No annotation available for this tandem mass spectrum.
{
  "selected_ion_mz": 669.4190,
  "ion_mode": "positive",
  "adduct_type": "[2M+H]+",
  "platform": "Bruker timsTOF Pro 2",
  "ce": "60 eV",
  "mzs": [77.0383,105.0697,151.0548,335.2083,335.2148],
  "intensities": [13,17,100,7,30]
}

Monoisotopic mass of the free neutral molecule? 334.2057. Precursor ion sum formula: C38H55F2N4O4+. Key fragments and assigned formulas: 105.0697 C8H9+; 77.0383 C6H5+. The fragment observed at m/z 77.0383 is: C6H5+. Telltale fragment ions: 77.0383 = phenyl. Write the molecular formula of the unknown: C19H27FN2O2. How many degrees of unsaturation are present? 7. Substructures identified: amide; primary amine; benzene ring; piperidine; aryl fluoride. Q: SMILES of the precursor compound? Cc1cc(C(=O)N2CCC(C3CC(N)CCO3)CC2)cc(C)c1F.
